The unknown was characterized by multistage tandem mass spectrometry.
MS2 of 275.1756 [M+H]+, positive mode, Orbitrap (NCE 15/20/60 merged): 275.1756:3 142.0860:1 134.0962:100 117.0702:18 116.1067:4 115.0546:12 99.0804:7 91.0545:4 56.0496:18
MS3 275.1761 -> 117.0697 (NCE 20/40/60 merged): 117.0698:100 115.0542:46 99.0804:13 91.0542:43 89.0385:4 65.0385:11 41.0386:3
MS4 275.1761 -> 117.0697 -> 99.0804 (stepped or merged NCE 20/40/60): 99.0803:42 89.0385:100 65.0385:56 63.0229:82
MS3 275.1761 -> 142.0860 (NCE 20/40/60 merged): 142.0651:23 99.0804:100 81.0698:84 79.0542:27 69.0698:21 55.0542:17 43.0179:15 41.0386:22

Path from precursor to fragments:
C16H23N2O2+ -(C7H14N2O2)-> C9H9+
C16H23N2O2+ -(C9H11N)-> C7H12NO2+
FORMULA: C16H22N2O2
SMILES: O=C(NCC1CCOCC1)NC1(c2ccccc2)CC1
